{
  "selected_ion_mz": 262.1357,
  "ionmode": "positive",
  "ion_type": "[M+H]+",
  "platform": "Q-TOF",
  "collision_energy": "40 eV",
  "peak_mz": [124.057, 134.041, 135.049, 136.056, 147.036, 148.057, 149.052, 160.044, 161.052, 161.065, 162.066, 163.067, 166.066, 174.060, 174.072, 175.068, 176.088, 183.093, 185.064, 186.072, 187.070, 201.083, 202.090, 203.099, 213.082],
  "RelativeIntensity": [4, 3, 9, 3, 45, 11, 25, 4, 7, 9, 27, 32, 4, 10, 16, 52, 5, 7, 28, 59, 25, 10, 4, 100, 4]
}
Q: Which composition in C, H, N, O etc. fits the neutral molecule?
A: C14H16FN3O
Q: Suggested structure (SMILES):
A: CNC(=O)C1CCCN(c2cccc(F)c2C#N)C1
